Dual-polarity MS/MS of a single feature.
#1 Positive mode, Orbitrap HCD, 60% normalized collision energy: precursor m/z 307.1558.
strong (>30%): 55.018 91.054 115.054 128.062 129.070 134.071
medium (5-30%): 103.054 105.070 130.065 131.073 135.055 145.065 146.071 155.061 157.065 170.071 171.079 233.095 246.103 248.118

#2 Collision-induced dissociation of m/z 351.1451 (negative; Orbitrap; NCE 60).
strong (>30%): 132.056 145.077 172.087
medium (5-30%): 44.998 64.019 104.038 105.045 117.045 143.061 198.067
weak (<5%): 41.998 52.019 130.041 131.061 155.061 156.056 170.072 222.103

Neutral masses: 306.1485 from 307.1558 as [M+H]+; 306.1469 from 351.1451 as [M+HCOO]-.
So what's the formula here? C18H18N4O. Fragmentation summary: from the [M+H]+ precursor, 134.071 C7H8N3+, 129.070 C10H9+, 128.062 C10H8+, 91.054 C7H7+, 55.018 C3H3O+. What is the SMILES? Cc1cc(NC2CCC(=O)NC2c2ccccc2)ncc1C#N.
